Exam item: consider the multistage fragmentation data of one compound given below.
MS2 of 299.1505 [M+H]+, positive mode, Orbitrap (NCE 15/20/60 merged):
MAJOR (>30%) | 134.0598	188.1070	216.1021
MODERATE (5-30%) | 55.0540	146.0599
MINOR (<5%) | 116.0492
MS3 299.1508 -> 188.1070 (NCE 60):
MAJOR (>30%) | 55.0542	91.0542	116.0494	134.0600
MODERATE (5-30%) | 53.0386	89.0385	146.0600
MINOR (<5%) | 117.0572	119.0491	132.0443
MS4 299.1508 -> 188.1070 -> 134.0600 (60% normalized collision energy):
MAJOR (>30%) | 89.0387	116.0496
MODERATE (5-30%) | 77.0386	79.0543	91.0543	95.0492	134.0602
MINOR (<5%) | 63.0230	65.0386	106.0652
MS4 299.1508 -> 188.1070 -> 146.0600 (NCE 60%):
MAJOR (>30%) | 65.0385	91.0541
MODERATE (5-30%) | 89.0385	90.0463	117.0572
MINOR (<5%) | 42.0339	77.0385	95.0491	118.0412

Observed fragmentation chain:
C16H19N4O2+ -(C4H5N3O)-> C12H14NO+ -(C4H6)-> C8H8NO+
C16H19N4O2+ -(C4H5N3O)-> C12H14NO+ -(C3H6)-> C9H8NO+
Question: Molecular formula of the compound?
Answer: C16H18N4O2
Question: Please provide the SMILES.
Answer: CC(C)C(C(=O)Nc1cn[nH]c1)N1Cc2ccccc2C1=O
